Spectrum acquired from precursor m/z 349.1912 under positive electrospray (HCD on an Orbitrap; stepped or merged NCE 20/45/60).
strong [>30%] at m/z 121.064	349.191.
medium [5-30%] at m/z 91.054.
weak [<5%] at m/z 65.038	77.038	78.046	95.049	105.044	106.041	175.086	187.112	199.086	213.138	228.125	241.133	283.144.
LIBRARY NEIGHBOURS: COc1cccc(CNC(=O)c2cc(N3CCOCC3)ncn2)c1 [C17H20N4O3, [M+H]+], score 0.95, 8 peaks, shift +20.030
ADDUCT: [M+H]+
NEUTRAL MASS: 348.1838
FORMULA: C22H24N2O2
DIAGNOSTIC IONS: 91.054 = benzyl/tropylium
GROUPS: lactam, methoxy, benzene ring
SMILES: COc1cccc(CN2C(=O)C3CCCC3=Nc3cc(C)c(C)cc32)c1
